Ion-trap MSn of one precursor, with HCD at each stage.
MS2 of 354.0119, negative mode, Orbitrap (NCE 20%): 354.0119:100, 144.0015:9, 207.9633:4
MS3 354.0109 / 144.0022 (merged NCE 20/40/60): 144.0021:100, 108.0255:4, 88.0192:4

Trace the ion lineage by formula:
C14H10ClFN3O3S-, minus C8H6N2O3S gives C6H4ClFN-
{"adduct": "[M-H]-", "formula": "C14H11ClFN3O3S", "smiles": "Cc1oc(-c2ccn[nH]2)cc1S(=O)(=O)Nc1ccc(F)c(Cl)c1", "name": "N-(3-CHLORO-4-FLUOROPHENYL)-2-METHYL-5-(1H-PYRAZOL-5-YL)FURAN-3-SULFONAMIDE"}
